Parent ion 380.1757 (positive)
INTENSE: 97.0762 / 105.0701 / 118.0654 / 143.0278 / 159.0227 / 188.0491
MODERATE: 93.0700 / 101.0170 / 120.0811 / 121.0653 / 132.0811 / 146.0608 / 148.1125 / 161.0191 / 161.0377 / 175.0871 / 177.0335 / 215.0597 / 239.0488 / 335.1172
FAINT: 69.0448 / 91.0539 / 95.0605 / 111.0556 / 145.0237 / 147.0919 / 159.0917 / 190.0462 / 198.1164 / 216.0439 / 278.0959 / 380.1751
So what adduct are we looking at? [M+H]+. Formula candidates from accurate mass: C17H25N5O3S (+1.6 ppm), C19H26ClN3O3 (+5.7 ppm), C13H29Cl2F2N5O (-8.7 ppm); 76 CHNOPSFCl formulas within 10 ppm. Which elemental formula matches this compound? C17H25N5O3S. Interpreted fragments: 188.0491 C6H10N3O2S+; 143.0278 C5H7N2OS+; 118.0654 C8H8N+; 105.0701 C8H9+; 97.0762 C5H9N2+. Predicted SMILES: Cc1nc(S(=O)(=O)NCC(=O)NCc2ccccc2CN(C)C)cn1C. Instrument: Bruker timsTOF Pro 2. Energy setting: 40 eV. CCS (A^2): 185.7.
